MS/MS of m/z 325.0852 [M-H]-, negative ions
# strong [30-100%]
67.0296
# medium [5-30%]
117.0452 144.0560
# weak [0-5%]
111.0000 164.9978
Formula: C17H15ClN4O
Precursor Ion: C17H14ClN4O-
Smiles: CC(NC(=O)c1ccc(-n2cccn2)nc1)c1ccc(Cl)cc1
Instrument: Orbitrap ID-X
Collision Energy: NCE 60
